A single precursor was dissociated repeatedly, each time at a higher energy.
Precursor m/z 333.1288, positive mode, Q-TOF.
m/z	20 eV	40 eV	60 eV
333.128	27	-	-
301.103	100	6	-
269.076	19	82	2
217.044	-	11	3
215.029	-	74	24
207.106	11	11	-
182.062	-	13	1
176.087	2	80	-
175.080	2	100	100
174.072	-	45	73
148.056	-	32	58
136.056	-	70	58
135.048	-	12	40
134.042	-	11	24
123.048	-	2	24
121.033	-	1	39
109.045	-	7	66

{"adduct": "[M+H]+", "formula": "C14H21FN2O4S", "smiles": "CNS(=O)(=O)c1ccc(N2CC(OC)CC2COC)c(F)c1"}
